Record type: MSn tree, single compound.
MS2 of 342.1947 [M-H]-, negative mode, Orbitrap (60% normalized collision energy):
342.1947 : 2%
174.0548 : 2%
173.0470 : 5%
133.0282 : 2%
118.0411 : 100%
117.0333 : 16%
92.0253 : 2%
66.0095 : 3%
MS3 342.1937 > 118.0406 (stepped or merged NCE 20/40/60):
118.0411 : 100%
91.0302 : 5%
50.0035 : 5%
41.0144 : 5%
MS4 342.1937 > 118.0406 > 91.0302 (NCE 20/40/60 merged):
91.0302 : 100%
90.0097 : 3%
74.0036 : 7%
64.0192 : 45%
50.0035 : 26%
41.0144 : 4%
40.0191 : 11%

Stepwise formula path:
C18H24N5O2- -(C12H20N2O2)-> C6H4N3- -(CHN)-> C5H3N2-
Which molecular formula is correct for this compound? C18H25N5O2. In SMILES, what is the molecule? O=C(NCC1(N2CCCCC2)CCOCC1)c1ccc2[nH]cnc2n1.
